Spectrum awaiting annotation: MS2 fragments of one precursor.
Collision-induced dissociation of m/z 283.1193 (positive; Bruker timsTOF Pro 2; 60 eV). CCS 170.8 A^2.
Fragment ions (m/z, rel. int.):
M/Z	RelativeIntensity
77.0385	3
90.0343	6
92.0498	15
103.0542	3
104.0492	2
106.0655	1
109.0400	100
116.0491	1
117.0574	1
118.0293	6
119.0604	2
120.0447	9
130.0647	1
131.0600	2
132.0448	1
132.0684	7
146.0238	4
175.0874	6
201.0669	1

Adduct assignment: [M+H]+. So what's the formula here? C15H14N4O2. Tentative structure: Cc1cc(C(=O)Nc2cccc(-c3ncc(C)o3)c2)[nH]n1. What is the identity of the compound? 3-methyl-N-[3-(5-methyl-1,3-oxazol-2-yl)phenyl]-1H-pyrazole-5-carboxamide.
